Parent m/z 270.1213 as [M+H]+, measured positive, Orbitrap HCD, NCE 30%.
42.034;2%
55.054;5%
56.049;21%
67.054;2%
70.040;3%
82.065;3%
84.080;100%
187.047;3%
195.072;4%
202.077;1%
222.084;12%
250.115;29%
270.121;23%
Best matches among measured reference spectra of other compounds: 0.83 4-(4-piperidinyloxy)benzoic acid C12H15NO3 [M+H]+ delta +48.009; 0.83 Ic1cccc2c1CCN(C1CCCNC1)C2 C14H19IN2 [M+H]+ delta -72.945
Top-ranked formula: C13H14F3N3
What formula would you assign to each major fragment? 250.115 C13H14F2N3+, 84.080 C5H10N+, 56.049 C3H6N+
What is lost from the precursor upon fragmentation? FH (hydrogen fluoride) to 250.115
Give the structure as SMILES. FC(F)(F)c1nc2ccccc2n1C1CCNCC1
